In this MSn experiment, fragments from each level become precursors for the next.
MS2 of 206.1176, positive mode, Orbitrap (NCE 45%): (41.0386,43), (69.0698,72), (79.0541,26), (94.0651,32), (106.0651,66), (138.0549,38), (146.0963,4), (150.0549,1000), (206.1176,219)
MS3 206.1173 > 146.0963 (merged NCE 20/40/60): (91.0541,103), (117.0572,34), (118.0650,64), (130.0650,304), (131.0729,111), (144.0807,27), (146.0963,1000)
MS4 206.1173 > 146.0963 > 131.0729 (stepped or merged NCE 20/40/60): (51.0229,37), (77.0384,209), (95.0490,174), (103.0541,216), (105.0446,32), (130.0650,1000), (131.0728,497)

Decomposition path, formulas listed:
C12H16NO2+ -(C2H4O2)-> C10H12N+ -(CH3)-> C9H9N+
adduct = [M+H]+
formula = C12H15NO2
smiles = c1cc(N2CCCCC2)ccc1C(=O)O
